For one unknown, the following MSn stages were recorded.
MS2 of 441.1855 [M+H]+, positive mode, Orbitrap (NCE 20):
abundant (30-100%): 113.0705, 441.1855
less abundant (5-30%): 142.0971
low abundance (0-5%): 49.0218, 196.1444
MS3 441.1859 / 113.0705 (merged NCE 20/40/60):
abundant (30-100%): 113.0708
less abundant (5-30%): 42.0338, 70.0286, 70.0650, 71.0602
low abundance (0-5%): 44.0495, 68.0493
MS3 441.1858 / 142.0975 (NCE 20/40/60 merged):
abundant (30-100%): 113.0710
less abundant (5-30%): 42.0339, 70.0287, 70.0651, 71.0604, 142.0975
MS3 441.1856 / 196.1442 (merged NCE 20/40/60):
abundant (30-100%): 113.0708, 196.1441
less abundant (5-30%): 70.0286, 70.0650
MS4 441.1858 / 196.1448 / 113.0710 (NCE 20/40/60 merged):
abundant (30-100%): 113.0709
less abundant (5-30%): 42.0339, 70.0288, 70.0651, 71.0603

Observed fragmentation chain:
C24H27ClFN4O+, minus C19H18ClFN2 gives C5H9N2O+
C24H27ClFN4O+, minus C18H15ClFN gives C6H12N3O+
C24H27ClFN4O+, minus C14H9ClFN gives C10H18N3O+, minus C5H9N gives C5H9N2O+
FORMULA: C24H26ClFN4O
CLASS: Pyrroles / Substituted pyrroles
SMILES: O=C1NCCN1CCN1CCC(c2cn(-c3ccc(F)cc3)c3ccc(Cl)cc23)CC1
NAME: Sertindole
